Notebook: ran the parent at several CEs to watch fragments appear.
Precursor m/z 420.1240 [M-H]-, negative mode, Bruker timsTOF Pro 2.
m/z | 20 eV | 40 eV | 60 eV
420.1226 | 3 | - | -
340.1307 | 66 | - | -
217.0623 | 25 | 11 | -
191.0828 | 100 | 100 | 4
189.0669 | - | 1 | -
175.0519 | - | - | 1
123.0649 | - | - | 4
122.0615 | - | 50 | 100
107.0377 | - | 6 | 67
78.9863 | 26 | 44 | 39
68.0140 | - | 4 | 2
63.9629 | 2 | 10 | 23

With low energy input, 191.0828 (C10H11N2O2-) is the prominent product ion; with high energy input, 122.0615 (C7H8NO-) is.
FRAGMENTS	340.1307 C18H18N3O4-, 217.0623 C11H9N2O3-, 191.0828 C10H11N2O2-, 122.0615 C7H8NO-, 107.0377 C6H5NO-, 78.9863 CH3O2S-, 63.9629 O2S-
FORMULA	C19H23N3O6S
SMILES	COc1cccc(NC(=O)CN(CC(=O)Nc2cccc(OC)c2)S(C)(=O)=O)c1
